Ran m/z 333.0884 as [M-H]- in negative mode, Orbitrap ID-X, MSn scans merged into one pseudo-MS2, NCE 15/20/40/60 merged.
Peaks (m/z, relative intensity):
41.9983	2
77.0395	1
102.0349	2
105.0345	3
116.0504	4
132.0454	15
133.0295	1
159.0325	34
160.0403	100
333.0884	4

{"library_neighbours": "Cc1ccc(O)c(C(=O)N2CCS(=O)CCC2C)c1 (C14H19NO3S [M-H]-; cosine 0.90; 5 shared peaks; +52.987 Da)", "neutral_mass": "334.0954", "formula": "C19H14N2O4", "class": "Indolyl carboxylic acids and derivatives", "smiles": "N1(C(Cc2c[nH]c3ccccc23)C(=O)O)C(=O)c2ccccc2C1=O", "name": "phathalic-anhydride L-tryptophan"}
